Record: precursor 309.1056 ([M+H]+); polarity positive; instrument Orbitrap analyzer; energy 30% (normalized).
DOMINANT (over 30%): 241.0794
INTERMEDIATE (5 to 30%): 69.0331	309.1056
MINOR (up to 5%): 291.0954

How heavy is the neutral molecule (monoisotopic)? 308.0983. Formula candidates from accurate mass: C18H16N2OS (0.0 ppm), C12H15F3N2O4 (-0.2 ppm), C15H17FN2O2S (-3.7 ppm), C11H13FN8S (+5.0 ppm); 25 CHNOPSFCl formulas within 5 ppm. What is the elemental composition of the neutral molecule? C18H16N2OS. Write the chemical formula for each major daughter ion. 241.0794 C14H13N2S+, 69.0331 C4H5O+. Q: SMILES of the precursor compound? O=C(Nc1ncc(Cc2cccc3ccccc23)s1)C1CC1.
